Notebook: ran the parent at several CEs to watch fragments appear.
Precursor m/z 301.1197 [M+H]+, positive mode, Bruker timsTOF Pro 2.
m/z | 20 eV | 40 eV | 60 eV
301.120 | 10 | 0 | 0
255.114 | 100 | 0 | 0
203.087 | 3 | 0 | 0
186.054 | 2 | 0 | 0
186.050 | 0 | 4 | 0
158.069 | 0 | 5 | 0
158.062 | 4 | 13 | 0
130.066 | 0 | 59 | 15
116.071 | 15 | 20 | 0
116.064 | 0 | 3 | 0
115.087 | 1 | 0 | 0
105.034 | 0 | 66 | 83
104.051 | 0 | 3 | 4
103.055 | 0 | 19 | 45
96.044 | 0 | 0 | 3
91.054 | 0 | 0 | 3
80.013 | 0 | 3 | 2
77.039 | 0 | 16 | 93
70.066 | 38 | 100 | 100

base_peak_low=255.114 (C15H15N2O2+); base_peak_high=70.066 (C4H8N+)
1. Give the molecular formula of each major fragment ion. 255.114 C15H15N2O2+; 158.062 C10H8NO+; 130.066 C9H8N+; 116.071 C5H10NO2+; 77.039 C6H5+; 70.066 C4H8N+
2. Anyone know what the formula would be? C16H16N2O4
3. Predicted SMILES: c1cccc(-c2cc(CC(=O)N3CCCC3C(=O)O)no2)c1
